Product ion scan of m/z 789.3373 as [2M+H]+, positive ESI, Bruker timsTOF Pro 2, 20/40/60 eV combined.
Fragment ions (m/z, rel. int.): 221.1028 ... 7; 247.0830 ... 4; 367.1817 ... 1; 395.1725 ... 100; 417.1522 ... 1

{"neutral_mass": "394.1641", "formula": "C21H22N4O4", "rdbe": "13", "smiles": "COc1ccc(-c2nnc(NC(=O)C3Cc4cc(C)c(C)cc4O3)[nH]2)c(OC)c1"}
